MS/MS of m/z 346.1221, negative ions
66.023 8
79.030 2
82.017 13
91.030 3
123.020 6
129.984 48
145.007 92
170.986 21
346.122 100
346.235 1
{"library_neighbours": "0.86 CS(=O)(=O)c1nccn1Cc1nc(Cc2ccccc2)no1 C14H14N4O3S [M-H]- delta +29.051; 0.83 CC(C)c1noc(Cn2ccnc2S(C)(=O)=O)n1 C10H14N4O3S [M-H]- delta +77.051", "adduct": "[M-H]-", "candidate_formulas": "C17H21N3O3S (-2.8 ppm), C12H24F2NO6P (-4.5 ppm), C17H19ClFN5 (-5.5 ppm), C13H27Cl2NO5 (+7.9 ppm); 73 CHNOPSFCl formulas within 10 ppm", "formula": "C17H21N3O3S", "fragments": "170.986 C5H3N2O3S-, 145.007 C4H5N2O2S-, 129.984 C3H2N2O2S-, 66.023 C3H2N2-", "smiles": "CC(NC(=O)CS(=O)(=O)c1ncc[nH]1)c1ccc2c(c1)CCCC2", "instrument": "Bruker timsTOF Pro 2", "collision_energy": "20/40/60 eV combined", "ccs": "183.2"}
